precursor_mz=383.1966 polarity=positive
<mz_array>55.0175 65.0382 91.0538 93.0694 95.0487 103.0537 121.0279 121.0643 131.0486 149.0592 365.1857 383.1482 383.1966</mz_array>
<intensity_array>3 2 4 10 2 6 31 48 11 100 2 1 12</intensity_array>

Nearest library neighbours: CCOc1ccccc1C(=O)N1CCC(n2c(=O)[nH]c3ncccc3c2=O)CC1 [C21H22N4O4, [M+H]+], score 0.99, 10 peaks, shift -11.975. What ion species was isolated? [M+H]+. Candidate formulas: C22H26N2O4 (+0.2 ppm), C14H27F5N2O4 (+0.6 ppm), C19H27FN2O5 (-2.8 ppm), C15H23F5N6 (-2.9 ppm), C16H35N2O2PS2 (+4.1 ppm); 35 CHNOPSFCl formulas within 5 ppm. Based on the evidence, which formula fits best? C22H26N2O4. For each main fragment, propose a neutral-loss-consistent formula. 149.0592 C9H9O2+, 121.0643 C8H9O+, 121.0279 C7H5O2+. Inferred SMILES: C(C)Oc1ccccc1C(=O)NCC1CC(=O)N(c2ccc(OCC)cc2)C1. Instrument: Orbitrap ID-X. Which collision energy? merged NCE 20/30/60.
